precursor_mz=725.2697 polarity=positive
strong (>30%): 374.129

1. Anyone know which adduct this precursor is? [2M+Na]+
2. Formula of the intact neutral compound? C17H19F2N3O3
3. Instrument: Bruker timsTOF Pro 2
4. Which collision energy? 40 eV
5. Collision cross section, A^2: 254.4
